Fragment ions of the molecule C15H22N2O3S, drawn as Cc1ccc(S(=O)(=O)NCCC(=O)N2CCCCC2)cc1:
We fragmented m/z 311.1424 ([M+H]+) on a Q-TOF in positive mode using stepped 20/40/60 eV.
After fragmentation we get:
65.0387 43 C5H5+
69.0700 48 C5H9+
84.0807 38 C5H10N+
86.0965 999 C5H12N+
91.0543 999 C7H7+
110.0966 86 C7H12N+
111.0264 37 C6H7S+
112.0759 104 C6H10NO+
139.0217 313 C7H7OS+
140.1077 241 C8H14NO+
153.1028 29 C8H13N2O+
155.0168 412 C7H7O2S+
155.1181 39 C8H15N2O+
184.0432 235 C8H10NO2S+
293.1319 25 C15H21N2O2S+
311.1428 964 C15H23N2O3S+
Ion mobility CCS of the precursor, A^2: 172.1
